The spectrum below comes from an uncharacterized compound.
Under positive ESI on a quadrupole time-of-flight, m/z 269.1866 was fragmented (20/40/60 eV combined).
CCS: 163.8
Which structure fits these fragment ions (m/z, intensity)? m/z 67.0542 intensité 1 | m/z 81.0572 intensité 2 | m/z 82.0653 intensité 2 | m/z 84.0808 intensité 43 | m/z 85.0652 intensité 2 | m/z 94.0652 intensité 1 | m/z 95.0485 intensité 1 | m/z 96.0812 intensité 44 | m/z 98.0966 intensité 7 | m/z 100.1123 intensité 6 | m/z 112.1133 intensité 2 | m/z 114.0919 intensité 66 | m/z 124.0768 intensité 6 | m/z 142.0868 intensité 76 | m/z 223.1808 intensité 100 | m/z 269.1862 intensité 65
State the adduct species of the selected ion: [M+H]+
Composition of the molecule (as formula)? C14H24N2O3
What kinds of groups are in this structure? carboxylic acid; amide; tertiary amine; pyrrolidine
Proposed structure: C(=O)(O)C1(C)CCCN1CC(=O)N1CCCCCC1
